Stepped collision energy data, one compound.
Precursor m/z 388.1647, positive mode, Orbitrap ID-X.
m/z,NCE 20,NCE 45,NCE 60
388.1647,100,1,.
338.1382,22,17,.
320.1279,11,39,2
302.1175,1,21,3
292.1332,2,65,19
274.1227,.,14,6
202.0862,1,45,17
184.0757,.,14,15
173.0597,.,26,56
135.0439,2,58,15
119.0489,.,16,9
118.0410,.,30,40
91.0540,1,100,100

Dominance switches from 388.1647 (C23H22N3O3+) to 91.0540 (C7H7+) across the collision energy range.
Adduct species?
[M+H]+
Provide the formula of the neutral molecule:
C23H21N3O3
Elucidated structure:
O=C1OC2(CCCN(C(=O)c3ccc(Cn4ccnc4)cc3)C2)c2ccccc21
